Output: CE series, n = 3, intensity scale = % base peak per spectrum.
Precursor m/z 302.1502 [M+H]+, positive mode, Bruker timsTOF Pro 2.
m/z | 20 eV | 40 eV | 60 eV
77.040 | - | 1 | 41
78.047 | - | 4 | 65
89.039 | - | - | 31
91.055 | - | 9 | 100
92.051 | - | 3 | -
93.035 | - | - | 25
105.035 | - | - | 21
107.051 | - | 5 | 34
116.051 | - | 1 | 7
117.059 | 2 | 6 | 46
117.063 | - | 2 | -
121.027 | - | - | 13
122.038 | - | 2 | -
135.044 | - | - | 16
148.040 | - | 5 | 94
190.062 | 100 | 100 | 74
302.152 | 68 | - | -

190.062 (C9H8N3O2+) is most intense at low collision energy but is overtaken by 91.055 (C7H7+) at high collision energy.
Fragments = 190.062 C9H8N3O2+, 135.044 C8H7O2+, 107.051 C7H7O+, 105.035 C7H5O+, 93.035 C6H5O+, 91.055 C7H7+, 89.039 C7H5+, 78.047 C6H6+
Formula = C16H19N3O3
Smiles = C1CC(OC(=O)c2ccc(-n3ccnn3)cc2)CCC1OC
